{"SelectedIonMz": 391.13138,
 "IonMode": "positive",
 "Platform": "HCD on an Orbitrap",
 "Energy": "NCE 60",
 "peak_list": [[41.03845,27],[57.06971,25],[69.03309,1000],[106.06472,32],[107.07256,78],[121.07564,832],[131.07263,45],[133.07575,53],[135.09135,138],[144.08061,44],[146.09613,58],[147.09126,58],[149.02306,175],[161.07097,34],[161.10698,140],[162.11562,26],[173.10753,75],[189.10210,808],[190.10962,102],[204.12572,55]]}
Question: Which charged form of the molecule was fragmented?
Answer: [M+H]+
Question: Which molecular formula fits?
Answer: C19H22N2O5S
Question: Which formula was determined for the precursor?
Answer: C19H23N2O5S+
Question: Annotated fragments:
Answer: 189.10210 C11H13N2O+, 121.07564 C7H9N2+, 69.03309 C4H5O+
Question: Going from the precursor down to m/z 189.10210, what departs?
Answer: C8H10O4S
Question: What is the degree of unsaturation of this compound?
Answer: 10
Question: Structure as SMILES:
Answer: COc1ccc(S(=O)(=O)Nc2ccc(N3CCCC3=O)c(C)c2)cc1OC
